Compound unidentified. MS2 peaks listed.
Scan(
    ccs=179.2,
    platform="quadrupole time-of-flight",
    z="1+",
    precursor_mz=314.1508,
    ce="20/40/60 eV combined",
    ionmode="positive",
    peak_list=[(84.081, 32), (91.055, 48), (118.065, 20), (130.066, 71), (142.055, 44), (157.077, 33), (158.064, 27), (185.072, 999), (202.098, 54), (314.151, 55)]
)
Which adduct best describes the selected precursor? [M+H]+
Key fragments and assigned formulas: 202.098 C11H12N3O+, 185.072 C11H9N2O+, 157.077 C10H9N2+, 91.055 C7H7+, 84.081 C5H10N+
So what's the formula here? C17H19N3O3
Functional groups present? carboxylic acid, amide, benzene ring, pyrazole
SMILES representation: Cc1ccccc1-n1cc(C(=O)NC(C)(C(=O)O)C2CC2)cn1
